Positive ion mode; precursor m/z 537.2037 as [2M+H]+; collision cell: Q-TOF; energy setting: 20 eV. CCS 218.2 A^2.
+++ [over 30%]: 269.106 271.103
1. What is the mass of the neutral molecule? 268.0979
2. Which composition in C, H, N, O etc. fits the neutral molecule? C13H17ClN2O2
3. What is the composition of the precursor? C26H35Cl2N4O4+
4. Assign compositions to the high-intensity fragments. 269.106 C13H18ClN2O2+
